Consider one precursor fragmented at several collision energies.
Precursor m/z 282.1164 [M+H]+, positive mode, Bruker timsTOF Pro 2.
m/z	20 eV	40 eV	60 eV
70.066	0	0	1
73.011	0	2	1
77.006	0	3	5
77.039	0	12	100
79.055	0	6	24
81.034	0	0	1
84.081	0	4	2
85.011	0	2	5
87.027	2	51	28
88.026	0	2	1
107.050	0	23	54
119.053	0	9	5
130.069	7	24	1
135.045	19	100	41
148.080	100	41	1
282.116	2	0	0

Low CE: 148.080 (C6H14NOS+) most intense. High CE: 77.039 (C6H5+) most intense.
Fragments: 148.080 C6H14NOS+; 135.045 C8H7O2+; 130.069 C6H12NS+; 107.050 C7H7O+; 87.027 C4H7S+; 79.055 C6H7+; 77.039 C6H5+
Formula: C14H19NO3S
Smiles: Cc1ccc(O)c(C(=O)N2CCS(=O)CCC2C)c1
